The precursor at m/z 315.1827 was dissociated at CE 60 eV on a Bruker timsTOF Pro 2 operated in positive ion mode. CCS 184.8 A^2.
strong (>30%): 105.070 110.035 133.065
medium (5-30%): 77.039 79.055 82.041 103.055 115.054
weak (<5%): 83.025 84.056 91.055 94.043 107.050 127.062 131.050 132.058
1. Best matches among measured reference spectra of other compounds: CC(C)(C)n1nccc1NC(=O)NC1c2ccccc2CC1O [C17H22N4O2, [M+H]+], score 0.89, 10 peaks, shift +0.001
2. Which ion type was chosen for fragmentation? [M+H]+
3. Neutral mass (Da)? 314.1743
4. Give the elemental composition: C17H22N4O2
5. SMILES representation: CC(C)Cn1cc(NC(=O)NC2CCc3c(O)cccc32)cn1
